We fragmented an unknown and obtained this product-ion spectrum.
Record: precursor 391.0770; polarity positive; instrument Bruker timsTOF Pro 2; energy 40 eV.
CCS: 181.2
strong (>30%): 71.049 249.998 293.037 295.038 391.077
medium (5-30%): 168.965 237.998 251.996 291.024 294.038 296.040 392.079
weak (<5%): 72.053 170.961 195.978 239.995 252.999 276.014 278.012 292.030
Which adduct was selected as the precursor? [M+H]+. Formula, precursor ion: C17H20BrN4O2+. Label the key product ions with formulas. 293.037 C12H14BrN4+, 249.998 C10H9BrN3+, 71.049 C4H7O+. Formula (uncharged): C17H19BrN4O2. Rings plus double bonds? 10. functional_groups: amide; benzene ring; aryl bromide. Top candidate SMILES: O=C(C1CCCO1)N1CCn2c(Cc3cccc(Br)c3)nnc2C1.
